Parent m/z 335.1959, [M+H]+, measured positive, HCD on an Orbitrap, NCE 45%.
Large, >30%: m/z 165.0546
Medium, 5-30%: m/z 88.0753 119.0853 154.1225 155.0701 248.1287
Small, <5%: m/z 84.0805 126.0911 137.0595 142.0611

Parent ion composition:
C18H27N2O4+
m/z 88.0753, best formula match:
C4H10NO+
Give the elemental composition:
C18H26N2O4
Detected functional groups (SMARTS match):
amide, methoxy, tertiary amine, benzene ring, morpholine
Suggested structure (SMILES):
COc1cc(OC)cc(C(=O)NCC2(N3CCOCC3)CCC2)c1
